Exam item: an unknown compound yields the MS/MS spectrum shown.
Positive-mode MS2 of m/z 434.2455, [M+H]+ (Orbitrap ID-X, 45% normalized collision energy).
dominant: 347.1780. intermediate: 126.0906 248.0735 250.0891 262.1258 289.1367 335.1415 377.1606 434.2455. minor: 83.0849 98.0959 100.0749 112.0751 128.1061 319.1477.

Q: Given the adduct [M+H]+, what is the neutral mass? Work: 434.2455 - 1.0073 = 433.2382 Da.
Formula: C23H35N3O3S, -3.9 ppm, RDBE 8 (one of 43 candidates at 5 ppm).
Candidate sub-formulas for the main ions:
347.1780 C19H27N2O2S+, loss of morpholine (C4H9NO)
335.1415 C17H23N2O3S+, loss of C6H13N
289.1367 C16H21N2OS+, loss of C7H15NO2
262.1258 C15H20NOS+, loss of C8H16N2O2
250.0891 C13H16NO2S+, loss of C10H20N2O
248.0735 C13H14NO2S+, loss of C10H22N2O
128.1061 C7H14NO+, loss of C16H22N2O2S
126.0906 C7H12NO+, loss of C16H24N2O2S
112.0751 C6H10NO+, loss of C17H26N2O2S
What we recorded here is 2-(AZEPANE-1-CARBONYL)-N-[3-(MORPHOLIN-4-YL)PROPYL]-4,5,6,7-TETRAHYDRO-1-BENZOTHIOPHENE-5-CARBOXAMIDE, with formula C23H35N3O3S and SMILES O=C(NCCCN1CCOCC1)C1CCc2sc(C(=O)N3CCCCCC3)cc2C1.
